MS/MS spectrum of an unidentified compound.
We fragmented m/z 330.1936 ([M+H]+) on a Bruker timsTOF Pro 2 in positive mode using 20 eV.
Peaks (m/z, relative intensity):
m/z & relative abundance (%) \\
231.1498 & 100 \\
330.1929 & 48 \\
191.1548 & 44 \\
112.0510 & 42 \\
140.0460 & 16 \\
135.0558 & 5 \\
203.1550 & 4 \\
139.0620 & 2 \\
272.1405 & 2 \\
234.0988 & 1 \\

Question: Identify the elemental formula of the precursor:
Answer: C17H24N5O2+
Question: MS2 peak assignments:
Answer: 231.1498 C14H19N2O+, 203.1550 C13H19N2+, 191.1548 C12H19N2+, 140.0460 C5H6N3O2+, 135.0558 C7H7N2O+, 112.0510 C4H6N3O+
Question: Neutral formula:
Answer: C17H23N5O2
Question: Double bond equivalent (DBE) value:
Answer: 9
Question: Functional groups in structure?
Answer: amide, pyridine
Question: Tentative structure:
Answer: Cn1cnn(CC(=O)N(CC2CCCCC2)c2ccccn2)c1=O
Question: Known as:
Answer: N-(cyclohexylmethyl)-2-(4-methyl-5-oxo-4,5-dihydro-1H-1,2,4-triazol-1-yl)-N-(pyridin-2-yl)acetamide
